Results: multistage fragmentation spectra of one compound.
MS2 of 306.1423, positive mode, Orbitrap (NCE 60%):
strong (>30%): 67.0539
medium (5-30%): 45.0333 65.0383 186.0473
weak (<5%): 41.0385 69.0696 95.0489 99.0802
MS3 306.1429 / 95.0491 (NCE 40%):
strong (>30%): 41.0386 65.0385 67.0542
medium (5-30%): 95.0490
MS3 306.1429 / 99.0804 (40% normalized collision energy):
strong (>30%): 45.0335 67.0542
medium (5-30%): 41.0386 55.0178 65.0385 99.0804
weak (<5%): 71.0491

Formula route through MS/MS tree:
C13H19F3N3O2+, minus C7H12F3N3O gives C6H7O+
C13H19F3N3O2+, minus C7H8F3N3O gives C6H11O+
Precursor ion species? [M+H]+. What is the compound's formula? C13H18F3N3O2. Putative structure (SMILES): COCC1(C(=O)Nc2c(C)c(C(F)(F)F)nn2C)CCC1.
